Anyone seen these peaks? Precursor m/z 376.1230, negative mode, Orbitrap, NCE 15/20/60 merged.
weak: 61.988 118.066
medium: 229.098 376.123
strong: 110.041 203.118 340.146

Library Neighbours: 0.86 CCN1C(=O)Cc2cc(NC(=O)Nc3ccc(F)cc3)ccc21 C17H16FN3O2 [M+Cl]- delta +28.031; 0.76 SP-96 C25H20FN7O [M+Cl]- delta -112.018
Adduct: [M+Cl]-
Neutral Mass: 341.1540
Formula: C19H20FN3O2
Fragments: 340.146 C19H19FN3O2-, 229.098 C13H13N2O2-, 203.118 C12H15N2O-, 118.066 C8H8N-, 110.041 C6H5FN-
Neutral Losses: ClH (hydrogen chloride) to 340.146
Smiles: CCC(=O)N1CCc2ccc(NC(=O)Nc3ccccc3F)cc2C1
